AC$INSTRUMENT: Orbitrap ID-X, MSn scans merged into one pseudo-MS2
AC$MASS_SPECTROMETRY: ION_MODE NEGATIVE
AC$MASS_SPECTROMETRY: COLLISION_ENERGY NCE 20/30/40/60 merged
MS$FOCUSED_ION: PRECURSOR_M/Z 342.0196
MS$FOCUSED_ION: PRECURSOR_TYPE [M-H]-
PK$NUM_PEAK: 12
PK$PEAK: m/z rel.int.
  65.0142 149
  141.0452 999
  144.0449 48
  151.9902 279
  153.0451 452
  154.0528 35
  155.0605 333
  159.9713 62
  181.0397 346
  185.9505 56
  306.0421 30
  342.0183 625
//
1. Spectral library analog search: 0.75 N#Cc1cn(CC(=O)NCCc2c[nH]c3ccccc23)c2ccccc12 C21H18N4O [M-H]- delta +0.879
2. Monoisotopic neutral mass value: 343.0279
3. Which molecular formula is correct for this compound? C17H11Cl2N3O
4. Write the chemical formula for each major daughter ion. 181.0397 C11H5N2O-, 153.0451 C10H5N2-, 141.0452 C9H5N2-
5. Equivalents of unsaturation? 13
6. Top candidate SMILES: N#Cc1cn(CC(=O)Nc2cccc(Cl)c2Cl)c2ccccc12
